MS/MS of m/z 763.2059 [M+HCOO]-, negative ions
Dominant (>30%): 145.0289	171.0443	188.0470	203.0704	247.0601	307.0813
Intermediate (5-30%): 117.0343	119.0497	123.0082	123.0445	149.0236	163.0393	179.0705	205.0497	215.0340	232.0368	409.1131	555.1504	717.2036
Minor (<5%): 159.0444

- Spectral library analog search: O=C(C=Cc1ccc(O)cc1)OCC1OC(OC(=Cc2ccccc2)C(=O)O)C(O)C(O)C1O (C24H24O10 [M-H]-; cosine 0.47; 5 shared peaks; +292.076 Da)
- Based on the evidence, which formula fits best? C34H38O17
- Major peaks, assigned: 247.0601 C13H11O5-, 203.0704 C12H11O3-, 188.0470 C11H8O3-, 171.0443 C11H7O2-, 145.0289 C9H5O2-
- Can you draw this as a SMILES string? COc1cc(-c2c(C)cc(OC3OC(CO)C(O)C(O)C3O)cc2OC2OC(CO)C(O)C(O)C2OC(=O)C=Cc2ccc(O)cc2)oc(=O)c1
- Identify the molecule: Aloenin B
- In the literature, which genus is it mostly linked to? Aloe
- MS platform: Orbitrap ID-X, MSn scans merged into one pseudo-MS2
- Collision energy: stepped or merged NCE 15/20/40/60
